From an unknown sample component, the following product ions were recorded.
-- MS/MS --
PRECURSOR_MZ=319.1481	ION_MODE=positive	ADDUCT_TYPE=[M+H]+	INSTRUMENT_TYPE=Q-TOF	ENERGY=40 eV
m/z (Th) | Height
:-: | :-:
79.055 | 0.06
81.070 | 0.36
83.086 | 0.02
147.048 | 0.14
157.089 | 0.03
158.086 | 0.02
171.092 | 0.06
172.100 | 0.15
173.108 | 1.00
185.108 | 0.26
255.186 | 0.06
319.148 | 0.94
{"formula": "C17H22N2O2S", "name": "4-{[(2,3-dimethylquinolin-4-yl)amino]methyl}-1lambda6-thiane-1,1-dione", "smiles": "Cc1nc2ccccc2c(NCC2CCS(=O)(=O)CC2)c1C"}
